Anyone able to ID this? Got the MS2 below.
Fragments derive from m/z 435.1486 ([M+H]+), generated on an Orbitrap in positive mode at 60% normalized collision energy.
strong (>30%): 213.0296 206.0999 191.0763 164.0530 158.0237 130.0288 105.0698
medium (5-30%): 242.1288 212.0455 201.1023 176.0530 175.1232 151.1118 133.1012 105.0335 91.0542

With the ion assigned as [M+H]+, the free molecule has mass 435.1486 - 1.0073 = 434.1413.
For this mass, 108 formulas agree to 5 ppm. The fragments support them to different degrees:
C23H22N4O3S +0.1 ppm, 100%
C15H24ClFN8O2S -0.5 ppm, 98%
C15H18N10O6 +0.6 ppm, 100%
C20H26ClF3N2OS +1.6 ppm, 85%
C16H28ClN6O2PS -1.7 ppm, 98%
No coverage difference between C23H22N4O3S and C15H18N10O6 was observed; formula = C23H22N4O3S (+0.1 ppm, RDBE 15).
Reading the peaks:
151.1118 C10H15O+, loss of C13H8N4O2S
133.1012 C10H13+, loss of C13H10N4O3S
105.0698 C8H9+, loss of C15H14N4O3S
105.0335 C7H5O+, loss of C16H18N4O2S
91.0542 C7H7+, loss of C16H16N4O3S; benzyl/tropylium
Fragment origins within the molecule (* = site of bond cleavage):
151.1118 *Oc1cc(C)cc(C(C)C)c1
133.1012 *c1cc(C)cc(C(C)C)c1
105.0335 *Oc1cc(*)cc(C)c1
91.0542 *c1cc(*)cc(C)c1
Pretty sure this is 4-hydroxy-2-[6-(3-isopropyl-5-methylphenoxy)-2-(methylsulfanyl)-4-pyrimidinyl]-1(2H)-phthalazinone, C23H22N4O3S, SMILES CSc1nc(Oc2cc(C)cc(C(C)C)c2)cc(-n2[nH]c(=O)c3ccccc3c2=O)n1.
